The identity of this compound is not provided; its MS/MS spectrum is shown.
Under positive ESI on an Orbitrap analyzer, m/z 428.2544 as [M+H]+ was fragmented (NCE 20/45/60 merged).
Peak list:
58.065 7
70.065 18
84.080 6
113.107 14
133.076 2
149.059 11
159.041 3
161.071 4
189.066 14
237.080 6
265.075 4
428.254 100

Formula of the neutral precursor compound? C24H33N3O4. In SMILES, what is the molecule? CC1Oc2ccccc2OC1C(=O)N1CCC(OCC#CCN2CCN(C)CC2)CC1.
